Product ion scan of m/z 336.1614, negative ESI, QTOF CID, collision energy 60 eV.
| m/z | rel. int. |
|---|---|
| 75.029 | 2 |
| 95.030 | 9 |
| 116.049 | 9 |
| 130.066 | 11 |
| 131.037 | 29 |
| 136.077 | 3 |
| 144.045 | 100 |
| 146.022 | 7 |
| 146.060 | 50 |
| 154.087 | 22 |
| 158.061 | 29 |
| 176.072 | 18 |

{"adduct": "[M-H]-", "neutral_mass": "337.1689", "fragments": "158.061 C10H8NO-, 146.060 C9H8NO-, 144.045 C9H6NO-", "formula": "C18H24FNO4", "rdbe": "7", "groups": "carboxylic acid, amide, methoxy, benzene ring, piperidine, aryl fluoride", "smiles": "COC(C)(C(=O)N1CCC(CCC(=O)O)CC1)c1ccccc1F"}
